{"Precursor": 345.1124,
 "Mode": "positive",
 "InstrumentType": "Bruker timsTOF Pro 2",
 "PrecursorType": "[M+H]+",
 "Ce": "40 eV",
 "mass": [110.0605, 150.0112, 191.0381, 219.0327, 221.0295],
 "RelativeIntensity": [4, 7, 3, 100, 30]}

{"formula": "C17H17ClN4O2", "fragments": "219.0327 C11H8ClN2O+, 110.0605 C6H8NO+", "rdbe": "11", "smiles": "Cc1nn(-c2ccc(Cl)cc2)cc1C(=O)NCc1nc(C)c(C)o1"}
